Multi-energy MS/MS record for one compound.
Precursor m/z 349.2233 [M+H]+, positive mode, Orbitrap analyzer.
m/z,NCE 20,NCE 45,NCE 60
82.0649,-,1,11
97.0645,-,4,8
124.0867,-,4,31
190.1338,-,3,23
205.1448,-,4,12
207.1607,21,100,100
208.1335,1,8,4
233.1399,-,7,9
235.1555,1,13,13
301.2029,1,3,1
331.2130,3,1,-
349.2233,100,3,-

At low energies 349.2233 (C18H29N4O3+) dominates the spectrum; 207.1607 (C11H19N4+) does so at high energies.
Determine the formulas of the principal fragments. 235.1555 C12H19N4O+; 207.1607 C11H19N4+; 205.1448 C11H17N4+; 190.1338 C11H16N3+; 124.0867 C6H10N3+; 82.0649 C5H8N+
What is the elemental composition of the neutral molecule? C18H28N4O3
SMILES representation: O=C(C(O)C1CCOCC1)N1CCC(c2nnc3n2CCCC3)CC1
